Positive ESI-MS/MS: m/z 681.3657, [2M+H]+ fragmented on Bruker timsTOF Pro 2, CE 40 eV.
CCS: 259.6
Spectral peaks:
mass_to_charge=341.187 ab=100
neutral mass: 340.1787
formula: C20H24N2O3
fragments: 341.187 C20H25N2O3+
